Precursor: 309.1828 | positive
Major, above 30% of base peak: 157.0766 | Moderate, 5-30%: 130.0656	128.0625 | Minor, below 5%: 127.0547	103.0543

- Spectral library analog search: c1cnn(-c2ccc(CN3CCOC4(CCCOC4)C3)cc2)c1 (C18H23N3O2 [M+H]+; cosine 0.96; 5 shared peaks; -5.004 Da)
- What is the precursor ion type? [M+H]+
- So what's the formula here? C17H20N6
- Product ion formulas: 157.0766 C10H9N2+, 130.0656 C9H8N+, 128.0625 C10H8+, 127.0547 C10H7+
- Suggested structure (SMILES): Cc1nc2n(n1)CC(NCc1ccc(-n3cccn3)cc1)CC2
- Instrument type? Bruker timsTOF Pro 2
- CE: 40 eV
- Collision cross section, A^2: 164.7
